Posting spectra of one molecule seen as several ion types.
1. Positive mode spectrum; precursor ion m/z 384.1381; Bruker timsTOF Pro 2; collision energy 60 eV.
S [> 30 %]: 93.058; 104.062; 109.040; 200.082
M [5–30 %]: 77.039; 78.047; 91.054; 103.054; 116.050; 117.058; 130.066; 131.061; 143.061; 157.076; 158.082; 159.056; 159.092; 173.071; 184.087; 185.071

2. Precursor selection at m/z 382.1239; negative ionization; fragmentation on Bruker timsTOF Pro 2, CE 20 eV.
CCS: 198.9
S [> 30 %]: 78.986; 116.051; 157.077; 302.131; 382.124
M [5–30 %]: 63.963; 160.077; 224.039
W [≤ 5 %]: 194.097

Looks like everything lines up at 383.1308 from 384.1381 as [M+H]+, 383.1312 from 382.1239 as [M-H]- neutral.
- Anyone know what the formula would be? C20H21N3O3S
- Assign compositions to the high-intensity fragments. from the [M-H]- precursor, 302.131 C19H16N3O-; 224.039 C10H10NO3S-; 157.077 C10H9N2-; 116.051 C8H6N-; 78.986 CH3O2S-
- Structure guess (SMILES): Cc1cc(C(=O)NCc2ccc(CS(C)(=O)=O)cc2)nn1-c1ccccc1
